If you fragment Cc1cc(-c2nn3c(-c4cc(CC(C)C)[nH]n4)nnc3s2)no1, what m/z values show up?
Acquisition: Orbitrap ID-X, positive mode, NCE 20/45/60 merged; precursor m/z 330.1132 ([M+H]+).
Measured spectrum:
  m=330.1131;h=100 "C14H16N7OS+"
  m=126.0007;h=27
  m=150.1025;h=21
  m=107.0476;h=7
  m=94.0398;h=5
  m=287.0591;h=4 "C11H9N7OS+"
  m=43.0177;h=4
  m=57.0697;h=3 "C4H9+"
  m=83.9900;h=2
  m=106.0399;h=2
  m=54.0337;h=2 "C3H4N+"
